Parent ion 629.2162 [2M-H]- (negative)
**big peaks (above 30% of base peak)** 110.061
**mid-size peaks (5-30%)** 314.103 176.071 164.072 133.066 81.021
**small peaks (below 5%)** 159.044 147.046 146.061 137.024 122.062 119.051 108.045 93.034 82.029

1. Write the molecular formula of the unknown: C17H17NO5
2. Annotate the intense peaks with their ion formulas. 314.103 C17H16NO5-; 164.072 C9H10NO2-; 110.061 C6H8NO-
3. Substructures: carboxylic acid; amide; benzene ring; furan
4. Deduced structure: Cc1oc(CNC(=O)C2COc3ccccc3C2)cc1C(=O)O
5. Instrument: Bruker timsTOF Pro 2
6. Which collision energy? 60 eV
7. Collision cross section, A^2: 252.0
